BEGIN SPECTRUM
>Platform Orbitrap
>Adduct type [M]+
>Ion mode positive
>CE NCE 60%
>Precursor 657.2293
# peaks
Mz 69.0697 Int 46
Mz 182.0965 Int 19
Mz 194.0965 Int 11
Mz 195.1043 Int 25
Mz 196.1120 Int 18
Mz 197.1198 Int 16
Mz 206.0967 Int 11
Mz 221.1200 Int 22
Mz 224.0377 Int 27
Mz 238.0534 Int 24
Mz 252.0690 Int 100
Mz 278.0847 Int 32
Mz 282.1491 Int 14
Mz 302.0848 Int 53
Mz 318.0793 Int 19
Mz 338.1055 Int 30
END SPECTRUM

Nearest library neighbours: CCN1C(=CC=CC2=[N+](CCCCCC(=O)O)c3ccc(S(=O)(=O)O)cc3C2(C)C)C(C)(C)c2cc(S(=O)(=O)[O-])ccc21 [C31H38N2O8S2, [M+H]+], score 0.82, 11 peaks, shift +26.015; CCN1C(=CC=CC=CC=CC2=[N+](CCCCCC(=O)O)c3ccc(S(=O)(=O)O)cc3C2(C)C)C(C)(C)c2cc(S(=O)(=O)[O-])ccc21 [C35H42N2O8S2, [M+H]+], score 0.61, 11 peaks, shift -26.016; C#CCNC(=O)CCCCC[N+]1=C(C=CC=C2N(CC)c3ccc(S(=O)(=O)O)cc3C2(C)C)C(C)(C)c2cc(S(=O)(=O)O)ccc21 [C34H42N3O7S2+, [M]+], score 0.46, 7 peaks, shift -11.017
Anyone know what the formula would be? C33H41N2O8S2+
Structure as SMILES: CCN1C(=CC=CC=CC2=[N+](CCCCCC(=O)O)c3ccc(S(=O)(=O)O)cc3C2(C)C)C(C)(C)c2cc(S(=O)(=O)O)ccc21
